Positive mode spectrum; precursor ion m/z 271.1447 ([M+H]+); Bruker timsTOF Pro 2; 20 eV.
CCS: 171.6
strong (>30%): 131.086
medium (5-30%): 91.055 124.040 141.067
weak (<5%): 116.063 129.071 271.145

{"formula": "C16H18N2O2", "smiles": "CCc1nc(C(=O)NC2CC(c3ccccc3)C2)co1", "name": "2-ethyl-N-[(1r,3r)-3-phenylcyclobutyl]-1,3-oxazole-4-carboxamide"}
